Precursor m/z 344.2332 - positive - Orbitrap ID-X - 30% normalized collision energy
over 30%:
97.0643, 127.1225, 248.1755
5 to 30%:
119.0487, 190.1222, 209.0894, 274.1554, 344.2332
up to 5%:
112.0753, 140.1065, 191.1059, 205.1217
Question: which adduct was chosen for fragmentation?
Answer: [M+H]+
Question: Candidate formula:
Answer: C20H29N3O2
Question: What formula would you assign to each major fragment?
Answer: 274.1554 C15H20N3O2+, 248.1755 C14H22N3O+, 190.1222 C12H16NO+, 119.0487 C8H7O+, 97.0643 C6H9O+
Question: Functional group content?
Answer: amide; piperidine; pyrimidine
Question: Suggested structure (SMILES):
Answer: CC1(C)CC1C(=O)N1CCC(c2nccc(C3CCOCC3)n2)CC1
